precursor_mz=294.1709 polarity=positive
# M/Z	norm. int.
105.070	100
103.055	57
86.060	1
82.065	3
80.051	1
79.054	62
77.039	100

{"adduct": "[M+H]+", "formula": "C16H23NO4", "precursor_ion": "C16H24NO4+", "rdbe": "6", "name": "1-[(2S,4S)-2-(hydroxymethyl)-4-methoxypyrrolidin-1-yl]-2-(2-phenylethoxy)ethan-1-one", "smiles": "c1cccc(CCOCC(=O)N2CC(OC)CC2CO)c1", "instrument": "Bruker timsTOF Pro 2", "collision_energy": "60 eV", "ccs": "164.0"}
